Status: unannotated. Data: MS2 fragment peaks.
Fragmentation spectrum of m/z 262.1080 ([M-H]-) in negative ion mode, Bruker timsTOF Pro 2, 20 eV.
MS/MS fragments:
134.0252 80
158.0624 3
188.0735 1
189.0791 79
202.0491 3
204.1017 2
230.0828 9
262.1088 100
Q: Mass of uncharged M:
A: 263.1158
Q: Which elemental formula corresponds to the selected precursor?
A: C14H16NO4-
Q: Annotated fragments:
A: 230.0828 C13H12NO3-; 189.0791 C11H11NO2-; 134.0252 C7H4NO2-
Q: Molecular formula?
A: C14H17NO4
Q: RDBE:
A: 7
Q: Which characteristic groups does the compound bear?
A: ester, amide, methoxy, benzene ring
Q: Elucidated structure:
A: COC(=O)COc1cccc(NC(=O)C2CCC2)c1
